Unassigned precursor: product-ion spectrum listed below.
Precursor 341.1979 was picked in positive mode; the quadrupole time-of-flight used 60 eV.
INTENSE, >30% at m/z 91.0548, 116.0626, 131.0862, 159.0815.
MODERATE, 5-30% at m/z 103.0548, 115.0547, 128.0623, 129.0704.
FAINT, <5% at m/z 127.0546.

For [M+H]+ the neutral molecule weighs 341.1979 - 1.0073 = 340.1906.
Searched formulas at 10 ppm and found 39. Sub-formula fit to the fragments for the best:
C16H25FN4O3 -1.3 ppm, 100%
C19H24N4O2 +2.1 ppm, 98%
C17H29N2O3P -2.8 ppm, 98%
C14H25ClN8 +4.6 ppm, 98%
C12H21FN10O +6.6 ppm, 100%
Both C19H24N4O2 and C16H25FN4O3 account for the product ions equally. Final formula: C19H24N4O2 (+2.1 ppm, RDBE 10).
Main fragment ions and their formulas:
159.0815 C11H11O+, loss of C8H14N4O
131.0862 C10H11+, loss of C9H14N4O2
129.0704 C10H9+, loss of C9H16N4O2
116.0626 C9H8+, loss of C10H17N4O2
91.0548 C7H7+, loss of C12H18N4O2; benzyl/tropylium
Q: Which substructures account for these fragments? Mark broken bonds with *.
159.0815 *C(=O)c1ccc2c(c1)CCCC2
131.0862 *c1ccc2c(c1)CCCC2
129.0704 *c1ccc2c(c1)CCCC2
The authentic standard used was 2-(4-ethyl-4H-1,2,4-triazol-3-yl)-4-(5,6,7,8-tetrahydronaphthalene-2-carbonyl)morpholine, C19H24N4O2, SMILES CCn1cnnc1C1CN(C(=O)c2ccc3c(c2)CCCC3)CCO1.
